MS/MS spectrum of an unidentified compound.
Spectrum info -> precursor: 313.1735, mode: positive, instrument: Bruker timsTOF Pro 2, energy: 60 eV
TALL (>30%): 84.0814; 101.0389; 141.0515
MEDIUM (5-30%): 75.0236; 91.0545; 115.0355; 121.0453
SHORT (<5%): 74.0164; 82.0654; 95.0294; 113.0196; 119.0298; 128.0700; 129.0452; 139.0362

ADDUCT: [M+H]+
FORMULA: C16H22F2N2O2
SMILES: Fc1cc(C(C)NC(=O)N2CCCC(OCC)C2)ccc1F
